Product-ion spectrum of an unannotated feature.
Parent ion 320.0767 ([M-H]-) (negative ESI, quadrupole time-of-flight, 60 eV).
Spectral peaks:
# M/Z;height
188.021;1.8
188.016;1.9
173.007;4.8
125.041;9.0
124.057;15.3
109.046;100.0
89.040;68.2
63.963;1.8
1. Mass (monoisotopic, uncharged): 321.0835
2. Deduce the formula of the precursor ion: C16H15FNO3S-
3. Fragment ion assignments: 173.007 C7H6FO2S-; 109.046 C7H6F-; 89.040 C7H5-
4. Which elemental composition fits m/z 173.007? C7H6FO2S-
5. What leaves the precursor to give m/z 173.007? C9H9NO
6. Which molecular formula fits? C16H16FNO3S
7. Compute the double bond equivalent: 9
8. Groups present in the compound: alcohol; sulfonamide; benzene ring; aryl fluoride
9. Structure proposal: c1cccc2c1CC(O)C2NS(=O)(=O)c1cc(C)cc(F)c1
10. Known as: 3-fluoro-N-(2-hydroxy-2,3-dihydro-1H-inden-1-yl)-5-methylbenzene-1-sulfonamide
